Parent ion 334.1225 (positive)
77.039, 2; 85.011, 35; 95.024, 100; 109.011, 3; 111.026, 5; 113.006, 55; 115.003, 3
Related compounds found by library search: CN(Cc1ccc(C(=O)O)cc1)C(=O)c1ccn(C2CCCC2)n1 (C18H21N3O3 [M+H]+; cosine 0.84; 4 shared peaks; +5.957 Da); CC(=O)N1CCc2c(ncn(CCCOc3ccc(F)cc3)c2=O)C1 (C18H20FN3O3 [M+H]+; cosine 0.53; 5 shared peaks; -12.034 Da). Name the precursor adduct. [M+H]+. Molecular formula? C16H19N3O3S. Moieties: carboxylic acid; amide; thiophene; pyrazole. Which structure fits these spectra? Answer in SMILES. O=C(O)CC(NC(=O)c1ccnn1C1CCCC1)c1cccs1. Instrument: Bruker timsTOF Pro 2. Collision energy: 60 eV. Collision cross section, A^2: 180.2.
